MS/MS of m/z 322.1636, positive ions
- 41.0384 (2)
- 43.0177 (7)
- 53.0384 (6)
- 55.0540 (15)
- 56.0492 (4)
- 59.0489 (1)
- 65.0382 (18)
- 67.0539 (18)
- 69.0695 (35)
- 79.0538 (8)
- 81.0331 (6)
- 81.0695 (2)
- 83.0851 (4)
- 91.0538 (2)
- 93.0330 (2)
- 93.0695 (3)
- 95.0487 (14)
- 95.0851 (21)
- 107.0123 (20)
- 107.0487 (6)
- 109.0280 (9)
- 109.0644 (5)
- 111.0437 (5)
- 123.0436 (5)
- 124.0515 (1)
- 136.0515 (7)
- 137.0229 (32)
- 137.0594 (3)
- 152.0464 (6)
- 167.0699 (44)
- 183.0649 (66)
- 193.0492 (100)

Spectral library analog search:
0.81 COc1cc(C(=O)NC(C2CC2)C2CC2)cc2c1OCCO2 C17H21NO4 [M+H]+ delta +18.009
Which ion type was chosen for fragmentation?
[M+H]+
Formula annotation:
C17H23NO5
Enter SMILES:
COc1cc(C(=O)NC2CCOC(C)(C)C2)cc2c1OCCO2
MS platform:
Orbitrap ID-X
Collision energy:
NCE 60%
